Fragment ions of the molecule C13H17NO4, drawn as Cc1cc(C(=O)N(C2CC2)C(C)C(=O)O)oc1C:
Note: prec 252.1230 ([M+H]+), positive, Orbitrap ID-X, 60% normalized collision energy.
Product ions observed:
-----
41.039, 4 <C3H5+>
65.039, 5 <C5H5+>
67.054, 50 <C5H7+>
84.081, 10 <C5H10N+>
123.044, 100 <C7H7O2+>
-----
